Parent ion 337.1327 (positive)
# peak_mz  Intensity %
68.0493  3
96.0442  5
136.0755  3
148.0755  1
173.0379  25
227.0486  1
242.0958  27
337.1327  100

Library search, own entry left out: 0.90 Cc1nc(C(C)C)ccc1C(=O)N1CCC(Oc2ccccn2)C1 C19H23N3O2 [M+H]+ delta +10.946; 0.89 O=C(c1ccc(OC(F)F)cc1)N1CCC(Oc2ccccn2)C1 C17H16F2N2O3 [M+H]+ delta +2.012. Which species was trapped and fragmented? [M+H]+. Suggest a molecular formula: C15H20N4O3S. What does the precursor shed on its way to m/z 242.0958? C5H5NO. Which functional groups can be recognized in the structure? sulfonamide; pyridine; pyrrolidine; pyrazole. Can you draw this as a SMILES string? Cc1nn(C)c(C)c1S(=O)(=O)N1CCC(Oc2ccccn2)C1. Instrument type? Orbitrap ID-X. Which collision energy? NCE 15.
